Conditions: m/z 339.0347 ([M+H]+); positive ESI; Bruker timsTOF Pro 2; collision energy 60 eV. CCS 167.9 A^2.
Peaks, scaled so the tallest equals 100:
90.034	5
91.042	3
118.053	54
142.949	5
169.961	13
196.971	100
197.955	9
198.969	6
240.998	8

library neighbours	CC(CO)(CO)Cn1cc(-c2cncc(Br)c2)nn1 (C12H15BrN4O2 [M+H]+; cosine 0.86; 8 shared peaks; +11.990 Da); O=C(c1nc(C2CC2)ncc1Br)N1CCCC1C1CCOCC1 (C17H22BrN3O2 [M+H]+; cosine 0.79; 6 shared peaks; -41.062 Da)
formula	C14H15BrN2O3
precursor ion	C14H16BrN2O3+
smiles	O=C(Nc1cc(Br)ccc1C1=NCCO1)C1CCOC1
